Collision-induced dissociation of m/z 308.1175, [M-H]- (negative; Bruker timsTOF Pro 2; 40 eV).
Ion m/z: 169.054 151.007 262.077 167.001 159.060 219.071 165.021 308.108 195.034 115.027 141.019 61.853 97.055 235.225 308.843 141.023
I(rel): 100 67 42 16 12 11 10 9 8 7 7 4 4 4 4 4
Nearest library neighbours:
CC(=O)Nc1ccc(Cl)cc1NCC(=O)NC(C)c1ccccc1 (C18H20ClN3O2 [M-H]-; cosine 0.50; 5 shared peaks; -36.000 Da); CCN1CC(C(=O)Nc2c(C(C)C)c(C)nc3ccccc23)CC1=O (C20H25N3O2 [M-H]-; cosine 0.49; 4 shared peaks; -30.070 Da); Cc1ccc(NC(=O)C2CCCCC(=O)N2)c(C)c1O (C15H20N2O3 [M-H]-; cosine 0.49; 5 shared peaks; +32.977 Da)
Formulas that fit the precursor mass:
C15H20ClN3O2 (+1.2 ppm), C13H16F5N3 (-5.4 ppm), C18H16FN3O (-9.6 ppm); 34 CHNOPSFCl formulas within 10 ppm
Empirical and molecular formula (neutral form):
C15H20ClN3O2
Tentative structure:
CCNc1ccc(Cl)cc1NC(=O)C1CCCCC(=O)N1
Identify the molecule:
N-[5-chloro-2-(ethylamino)phenyl]-7-oxoazepane-2-carboxamide
